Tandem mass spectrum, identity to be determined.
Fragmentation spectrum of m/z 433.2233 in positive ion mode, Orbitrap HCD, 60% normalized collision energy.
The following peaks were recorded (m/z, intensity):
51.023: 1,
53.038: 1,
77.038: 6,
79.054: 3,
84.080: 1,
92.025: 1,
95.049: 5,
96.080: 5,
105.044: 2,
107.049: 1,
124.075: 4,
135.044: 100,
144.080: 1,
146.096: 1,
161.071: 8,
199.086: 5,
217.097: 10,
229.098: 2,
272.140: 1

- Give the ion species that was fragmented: [M+H]+
- So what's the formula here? C25H28N4O3
- Proposed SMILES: COc1ccccc1C(=O)NC1CCN(C(=O)c2cc(-c3ccc(C)cc3C)n[nH]2)CC1
